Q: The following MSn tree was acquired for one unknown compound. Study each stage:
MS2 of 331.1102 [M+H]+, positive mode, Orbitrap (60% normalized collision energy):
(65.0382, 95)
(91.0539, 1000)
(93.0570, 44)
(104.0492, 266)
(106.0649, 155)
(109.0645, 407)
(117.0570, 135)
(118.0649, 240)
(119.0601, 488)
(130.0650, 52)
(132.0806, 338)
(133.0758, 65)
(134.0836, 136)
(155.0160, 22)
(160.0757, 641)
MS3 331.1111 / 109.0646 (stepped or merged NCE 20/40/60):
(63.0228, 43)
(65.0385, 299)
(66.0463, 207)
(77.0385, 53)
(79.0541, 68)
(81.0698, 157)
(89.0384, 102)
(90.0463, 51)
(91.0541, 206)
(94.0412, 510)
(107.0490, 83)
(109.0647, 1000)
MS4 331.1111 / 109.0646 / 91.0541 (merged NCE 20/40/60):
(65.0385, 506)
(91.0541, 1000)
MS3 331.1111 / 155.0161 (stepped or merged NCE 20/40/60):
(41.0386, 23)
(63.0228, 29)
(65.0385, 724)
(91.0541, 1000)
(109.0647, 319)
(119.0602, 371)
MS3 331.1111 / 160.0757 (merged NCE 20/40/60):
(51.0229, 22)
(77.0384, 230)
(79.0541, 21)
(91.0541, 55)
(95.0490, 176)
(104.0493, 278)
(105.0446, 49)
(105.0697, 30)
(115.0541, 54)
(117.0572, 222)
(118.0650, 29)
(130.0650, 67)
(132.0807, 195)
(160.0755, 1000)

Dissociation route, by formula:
C17H19N2O3S+, minus C10H12N2O gives C7H7O2S+
C17H19N2O3S+, minus C7H9NO2S gives C10H10NO+
formula	C17H18N2O3S
smiles	S(=O)(=O)(NC1CC(=O)N(c2ccccc2)C1)c1ccc(C)cc1
